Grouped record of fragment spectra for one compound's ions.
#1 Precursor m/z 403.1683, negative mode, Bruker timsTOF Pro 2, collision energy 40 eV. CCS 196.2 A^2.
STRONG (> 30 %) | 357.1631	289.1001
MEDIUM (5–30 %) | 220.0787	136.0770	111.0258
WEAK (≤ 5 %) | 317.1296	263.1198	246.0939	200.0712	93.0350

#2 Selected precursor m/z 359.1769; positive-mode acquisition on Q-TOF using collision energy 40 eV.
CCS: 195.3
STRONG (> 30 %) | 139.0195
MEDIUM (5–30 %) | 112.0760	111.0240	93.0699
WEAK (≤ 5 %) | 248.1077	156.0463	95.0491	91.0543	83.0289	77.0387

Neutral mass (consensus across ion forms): 358.1701 from 403.1683 as [M+HCOO]-, 358.1696 from 359.1769 as [M+H]+
- Formula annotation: C20H23FN2O3
- Annotate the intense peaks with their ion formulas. from the [M+H]+ precursor, 139.0195 C7H4FO2+, 112.0760 C6H10NO+, 111.0240 C6H4FO+, 95.0491 C6H7O+, 93.0699 C7H9+
- State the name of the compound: N-[6-(2-fluoro-5-hydroxybenzoyl)-6-azaspiro[3.4]octan-2-yl]spiro[2.2]pentane-1-carboxamide
- Connectivity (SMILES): C(=O)(c1cc(O)ccc1F)N1CCC2(CC(NC(=O)C3CC34CC4)C2)C1
